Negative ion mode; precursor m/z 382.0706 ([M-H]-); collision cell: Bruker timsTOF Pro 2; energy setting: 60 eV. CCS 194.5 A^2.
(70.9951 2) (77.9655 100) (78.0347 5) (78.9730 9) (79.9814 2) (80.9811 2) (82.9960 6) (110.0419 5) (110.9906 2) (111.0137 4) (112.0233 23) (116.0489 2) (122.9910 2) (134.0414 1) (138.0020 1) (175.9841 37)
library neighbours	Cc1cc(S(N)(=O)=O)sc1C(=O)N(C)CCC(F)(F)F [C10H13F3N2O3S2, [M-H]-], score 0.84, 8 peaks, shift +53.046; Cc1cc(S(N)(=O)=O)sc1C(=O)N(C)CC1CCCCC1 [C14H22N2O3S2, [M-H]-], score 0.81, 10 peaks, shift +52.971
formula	C16H18FN3O3S2
rdbe	9
smiles	Cc1cc(S(N)(=O)=O)sc1C(=O)N1CCN(c2ccccc2F)CC1
